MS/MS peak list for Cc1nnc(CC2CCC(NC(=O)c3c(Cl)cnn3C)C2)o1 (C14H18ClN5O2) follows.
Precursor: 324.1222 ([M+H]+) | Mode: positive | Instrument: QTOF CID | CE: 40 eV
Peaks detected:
• 81.0699 — 2 C6H9+
• 99.0558 — 39 C4H7N2O+
• 117.0218 — 4 C4H6ClN2+
• 143.0010 — 100 C5H4ClN2O+
• 160.0282 — 6 C5H7ClN3O+
• 165.1029 — 40 C9H13N2O+
CCS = 171.8
